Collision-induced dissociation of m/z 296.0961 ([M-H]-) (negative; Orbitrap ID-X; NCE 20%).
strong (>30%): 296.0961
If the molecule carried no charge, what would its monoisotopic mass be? 297.1035. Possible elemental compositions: C14H19NO4S (-0.3 ppm), C8H20N5O3PS (+3.1 ppm), C11H17F2NO6 (+3.3 ppm), C7H16F5N5S (-4.3 ppm); 16 CHNOPSFCl formulas within 5 ppm. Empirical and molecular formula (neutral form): C14H19NO4S.
